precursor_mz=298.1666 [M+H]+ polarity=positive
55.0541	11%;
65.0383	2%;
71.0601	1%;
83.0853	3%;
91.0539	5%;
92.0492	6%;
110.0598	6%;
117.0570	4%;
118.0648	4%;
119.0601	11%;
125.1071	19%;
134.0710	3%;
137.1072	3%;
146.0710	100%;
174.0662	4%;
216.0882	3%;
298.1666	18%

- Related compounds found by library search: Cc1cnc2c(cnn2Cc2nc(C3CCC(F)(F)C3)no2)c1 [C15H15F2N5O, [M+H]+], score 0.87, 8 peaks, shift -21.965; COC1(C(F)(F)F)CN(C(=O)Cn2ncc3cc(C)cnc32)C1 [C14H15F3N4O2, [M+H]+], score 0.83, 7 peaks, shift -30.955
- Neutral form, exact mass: 297.1590
- Suggest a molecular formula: C16H19N5O
- Key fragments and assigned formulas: 216.0882 C10H10N5O+; 146.0710 C8H8N3+; 137.1072 C8H13N2+; 134.0710 C7H8N3+; 125.1071 C7H13N2+; 119.0601 C7H7N2+; 83.0853 C6H11+; 55.0541 C4H7+
- What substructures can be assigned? pyridine; pyrazole
- Putative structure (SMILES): c1(C2CCCCC2)noc(Cn2ncc3cc(C)cnc32)n1
- Instrument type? Orbitrap ID-X
- CE: merged NCE 20/30/60
